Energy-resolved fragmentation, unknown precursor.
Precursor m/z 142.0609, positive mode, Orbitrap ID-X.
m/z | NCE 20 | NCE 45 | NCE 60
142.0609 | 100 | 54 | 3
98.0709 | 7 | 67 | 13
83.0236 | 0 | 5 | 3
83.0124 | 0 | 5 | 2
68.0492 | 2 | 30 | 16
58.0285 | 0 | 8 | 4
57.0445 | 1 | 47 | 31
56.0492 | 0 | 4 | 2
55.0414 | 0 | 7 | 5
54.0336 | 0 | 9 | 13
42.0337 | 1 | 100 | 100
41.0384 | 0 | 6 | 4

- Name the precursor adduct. [M+H]+
- Formula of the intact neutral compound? C5H7N3O2
- Structure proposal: Cc1nnn(C)c1C(=O)O
